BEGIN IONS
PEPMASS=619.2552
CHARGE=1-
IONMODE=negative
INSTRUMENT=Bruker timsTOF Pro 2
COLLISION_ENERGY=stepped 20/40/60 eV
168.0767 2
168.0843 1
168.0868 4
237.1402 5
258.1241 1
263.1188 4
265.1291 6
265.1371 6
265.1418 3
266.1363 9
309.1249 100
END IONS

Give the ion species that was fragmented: [2M-H]-. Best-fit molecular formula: C18H18N2O3. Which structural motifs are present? carboxylic acid; amide; benzene ring; pyridine; pyrrolidine. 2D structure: Cc1nc(-c2ccccc2)ccc1C(=O)N1CCCC1C(=O)O.
